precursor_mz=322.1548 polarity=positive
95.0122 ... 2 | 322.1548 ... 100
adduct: [M+H]+
neutral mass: 321.1477
formula: C19H19N3O2
rdbe: 12
smiles: c1(C(=O)N2CCCn3nc(-c4cccc(C)c4)cc3C2)ccoc1
instrument: Orbitrap ID-X
collision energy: NCE 20
